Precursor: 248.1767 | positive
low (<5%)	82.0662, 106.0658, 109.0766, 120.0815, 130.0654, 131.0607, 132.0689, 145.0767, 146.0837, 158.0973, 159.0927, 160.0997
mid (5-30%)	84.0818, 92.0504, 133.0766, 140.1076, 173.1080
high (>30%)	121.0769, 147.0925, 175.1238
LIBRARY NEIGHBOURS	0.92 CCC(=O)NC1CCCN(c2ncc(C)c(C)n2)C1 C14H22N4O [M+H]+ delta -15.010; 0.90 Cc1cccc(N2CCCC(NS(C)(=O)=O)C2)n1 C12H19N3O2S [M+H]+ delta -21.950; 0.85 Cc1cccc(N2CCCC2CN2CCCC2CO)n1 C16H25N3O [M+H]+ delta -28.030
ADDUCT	[M+H]+
NEUTRAL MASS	247.1685
FORMULA	C14H21N3O
SMILES	CCC(=O)NC1CCCN(c2cccc(C)n2)C1
INSTRUMENT	Bruker timsTOF Pro 2
COLLISION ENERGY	40 eV
